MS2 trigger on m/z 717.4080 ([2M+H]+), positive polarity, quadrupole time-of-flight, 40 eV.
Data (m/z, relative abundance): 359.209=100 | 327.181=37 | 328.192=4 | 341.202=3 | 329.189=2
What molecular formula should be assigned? C19H26N4O3. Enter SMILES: COCc1cccc(CC(=O)NCC2CC(c3nncn3C)CC2O)c1.
